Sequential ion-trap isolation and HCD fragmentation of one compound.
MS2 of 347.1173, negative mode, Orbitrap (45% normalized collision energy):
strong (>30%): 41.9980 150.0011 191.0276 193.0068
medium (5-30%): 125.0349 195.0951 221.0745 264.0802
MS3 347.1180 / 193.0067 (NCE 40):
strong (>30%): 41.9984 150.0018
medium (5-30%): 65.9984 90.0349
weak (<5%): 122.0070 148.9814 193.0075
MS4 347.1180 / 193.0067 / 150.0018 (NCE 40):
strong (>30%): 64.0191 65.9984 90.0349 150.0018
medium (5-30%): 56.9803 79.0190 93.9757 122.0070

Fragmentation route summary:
C16H19N4O3S-, minus C8H14N2O gives C8H5N2O2S-, minus CHNO gives C7H4NOS-
Which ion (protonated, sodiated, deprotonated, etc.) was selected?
[M-H]-
Suggest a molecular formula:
C16H20N4O3S
Report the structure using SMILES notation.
Cc1cc(C(=O)Nc2sc3c(c2C(N)=O)CCN(C(C)C)C3)no1
